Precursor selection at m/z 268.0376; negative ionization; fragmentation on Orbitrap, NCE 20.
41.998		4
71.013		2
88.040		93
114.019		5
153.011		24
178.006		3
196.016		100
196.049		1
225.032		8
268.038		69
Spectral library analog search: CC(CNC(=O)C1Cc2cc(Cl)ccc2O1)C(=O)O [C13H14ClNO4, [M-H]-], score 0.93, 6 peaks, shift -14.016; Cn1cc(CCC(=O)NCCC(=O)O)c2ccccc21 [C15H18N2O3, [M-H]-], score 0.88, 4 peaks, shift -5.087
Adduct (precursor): [M-H]-
Formula: C12H12ClNO4
Give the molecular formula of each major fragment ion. 196.016 C9H7ClNO2-; 153.011 C8H6ClO-; 114.019 C4H4NO3-; 88.040 C3H6NO2-; 41.998 CNO-
Propose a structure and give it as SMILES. O=C(O)CCNC(=O)C1Cc2cc(Cl)ccc2O1
Identify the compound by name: 3-[(5-chloro-2,3-dihydro-1-benzofuran-2-yl)formamido]propanoic acid
